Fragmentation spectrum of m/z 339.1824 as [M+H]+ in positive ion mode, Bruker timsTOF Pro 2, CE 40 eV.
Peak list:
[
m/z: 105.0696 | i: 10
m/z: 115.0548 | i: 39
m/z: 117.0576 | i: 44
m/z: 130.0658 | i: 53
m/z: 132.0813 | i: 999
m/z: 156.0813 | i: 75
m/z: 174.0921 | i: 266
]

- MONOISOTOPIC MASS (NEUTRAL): 338.1743
- Ion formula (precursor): C19H23N4O2+
- Which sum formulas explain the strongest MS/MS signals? 174.0921 C11H12NO+, 156.0813 C11H10N+, 132.0813 C9H10N+, 130.0658 C9H8N+, 117.0576 C8H7N+, 115.0548 C9H7+
- Interpret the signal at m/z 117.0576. C8H7N+
- The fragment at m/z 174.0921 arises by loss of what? C8H11N3O
- What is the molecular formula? C19H22N4O2
- Total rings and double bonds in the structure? 11
- Moieties: amide, benzene ring, alkyne
- Identify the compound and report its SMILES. C#CCCC1(CCC(=O)NC2CCN(C(C)=O)c3ccccc32)N=N1
